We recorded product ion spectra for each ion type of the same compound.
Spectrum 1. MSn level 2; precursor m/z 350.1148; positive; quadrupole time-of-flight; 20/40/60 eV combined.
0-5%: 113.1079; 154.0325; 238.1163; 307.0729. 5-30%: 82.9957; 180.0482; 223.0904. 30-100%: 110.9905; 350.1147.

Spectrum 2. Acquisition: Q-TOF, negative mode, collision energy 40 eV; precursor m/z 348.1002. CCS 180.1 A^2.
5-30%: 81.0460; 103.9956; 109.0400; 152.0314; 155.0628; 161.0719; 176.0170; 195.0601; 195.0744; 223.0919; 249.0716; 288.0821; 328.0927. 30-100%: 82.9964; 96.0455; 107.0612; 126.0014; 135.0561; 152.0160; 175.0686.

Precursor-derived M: 349.1075 from 350.1148 as [M+H]+, 349.1075 from 348.1002 as [M-H]-.
1. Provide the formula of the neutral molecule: C14H18F3N3O2S
2. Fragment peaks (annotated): from the [M+H]+ precursor, 223.0904 C11H15N2OS+, 180.0482 C9H10NOS+, 154.0325 C7H8NOS+
3. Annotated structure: N1(C(=O)c2ccsc2)CCN(C(C)C(=O)NCC(F)(F)F)CC1
